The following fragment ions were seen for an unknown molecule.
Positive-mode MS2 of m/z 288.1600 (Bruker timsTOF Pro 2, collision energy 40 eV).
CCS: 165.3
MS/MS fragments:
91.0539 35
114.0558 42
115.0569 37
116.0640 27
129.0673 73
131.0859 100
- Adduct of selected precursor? [M+H]+
- So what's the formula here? C17H21NO3
- Tentative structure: Cc1cccc(C2(C(=O)N3CCCC3CC(=O)O)CC2)c1
- Substance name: 2-{1-[1-(3-methylphenyl)cyclopropanecarbonyl]pyrrolidin-2-yl}acetic acid
